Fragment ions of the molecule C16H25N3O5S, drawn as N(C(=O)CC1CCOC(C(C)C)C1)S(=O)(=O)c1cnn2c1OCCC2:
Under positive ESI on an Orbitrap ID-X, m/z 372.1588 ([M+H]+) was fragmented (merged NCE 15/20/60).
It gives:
strong (>30%): 168.138 [C10H18NO+] 169.122 [C10H17O2+] 187.017 [C6H7N2O3S+] 204.044 [C6H10N3O3S+]
medium (5-30%): 53.002 [C3HO+] 56.013 [C2H2NO+] 67.054 [C5H7+] 69.070 [C5H9+] 71.049 [C4H7O+] 81.070 [C6H9+] 95.085 [C7H11+] 107.085 [C8H11+] 109.101 [C8H13+] 111.080 [C7H11O+] 124.063 [C6H8N2O+] 125.071 [C6H9N2O+] 125.096 [C8H13O+] 139.050 158.986 [C4H3N2O3S+] 176.013 [C4H6N3O3S+]
